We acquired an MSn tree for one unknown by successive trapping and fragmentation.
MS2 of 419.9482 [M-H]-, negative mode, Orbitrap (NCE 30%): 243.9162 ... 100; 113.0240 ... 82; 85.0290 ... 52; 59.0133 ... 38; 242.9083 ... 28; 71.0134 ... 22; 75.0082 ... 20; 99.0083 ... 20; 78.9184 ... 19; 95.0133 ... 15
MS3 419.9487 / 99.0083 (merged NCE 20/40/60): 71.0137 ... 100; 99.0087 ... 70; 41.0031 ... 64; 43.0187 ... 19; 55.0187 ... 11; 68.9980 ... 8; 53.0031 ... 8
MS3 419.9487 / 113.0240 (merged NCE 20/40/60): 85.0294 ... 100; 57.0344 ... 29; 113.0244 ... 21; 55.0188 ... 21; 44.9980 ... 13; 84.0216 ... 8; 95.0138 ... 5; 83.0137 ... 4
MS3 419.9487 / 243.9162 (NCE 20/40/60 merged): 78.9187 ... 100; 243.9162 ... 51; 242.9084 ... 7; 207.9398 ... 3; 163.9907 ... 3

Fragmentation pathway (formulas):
C14H12BrClNO7-, minus C10H9BrClNO4 gives C4H3O3-
C14H12BrClNO7-, minus C9H7BrClNO4 gives C5H5O3-
C14H12BrClNO7-, minus C6H8O6 gives C8H4BrClNO-
1. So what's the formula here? C14H13BrClNO7
2. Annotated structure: O=C(O)C1OC(Oc2c[nH]c3ccc(Br)c(Cl)c23)C(O)C(O)C1O
